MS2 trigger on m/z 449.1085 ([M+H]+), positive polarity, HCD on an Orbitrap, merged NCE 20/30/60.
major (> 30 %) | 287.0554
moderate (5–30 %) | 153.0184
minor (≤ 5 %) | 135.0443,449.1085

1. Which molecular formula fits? C21H20O11
2. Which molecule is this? Cynaroside
3. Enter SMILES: O=c1cc(-c2ccc(O)c(O)c2)oc2cc(OC3OC(CO)C(O)C(O)C3O)cc(O)c12
